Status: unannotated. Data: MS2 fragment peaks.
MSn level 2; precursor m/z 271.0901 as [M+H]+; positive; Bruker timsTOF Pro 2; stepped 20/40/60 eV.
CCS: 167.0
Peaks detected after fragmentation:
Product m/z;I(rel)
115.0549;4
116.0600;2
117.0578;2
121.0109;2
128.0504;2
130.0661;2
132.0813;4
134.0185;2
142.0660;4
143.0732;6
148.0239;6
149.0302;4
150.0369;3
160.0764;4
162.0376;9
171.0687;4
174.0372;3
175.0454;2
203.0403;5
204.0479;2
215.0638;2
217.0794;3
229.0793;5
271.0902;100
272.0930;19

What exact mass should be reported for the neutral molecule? 270.0827. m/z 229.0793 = C13H13N2S+. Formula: C15H14N2OS. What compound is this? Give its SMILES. O=C1CCc2cc(-c3csc(C4CC4)n3)ccc2N1. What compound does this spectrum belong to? 6-(2-cyclopropyl-1,3-thiazol-4-yl)-1,2,3,4-tetrahydroquinolin-2-one.
